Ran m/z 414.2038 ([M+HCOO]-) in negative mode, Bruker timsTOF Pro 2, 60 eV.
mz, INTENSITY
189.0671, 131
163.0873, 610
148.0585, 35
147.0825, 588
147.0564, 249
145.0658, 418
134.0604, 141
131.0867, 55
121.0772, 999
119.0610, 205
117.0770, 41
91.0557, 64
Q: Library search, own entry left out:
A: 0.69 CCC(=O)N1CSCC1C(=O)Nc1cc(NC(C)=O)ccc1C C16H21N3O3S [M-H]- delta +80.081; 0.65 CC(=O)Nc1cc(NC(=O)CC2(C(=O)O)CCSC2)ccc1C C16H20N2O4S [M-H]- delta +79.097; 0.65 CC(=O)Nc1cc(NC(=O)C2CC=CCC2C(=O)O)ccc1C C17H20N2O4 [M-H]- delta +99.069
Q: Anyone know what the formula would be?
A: C21H27N3O3
Q: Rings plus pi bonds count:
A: 10
Q: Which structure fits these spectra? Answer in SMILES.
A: CC(=O)Nc1cccc(CNC(=O)NCC(CO)Cc2ccc(C)cc2)c1
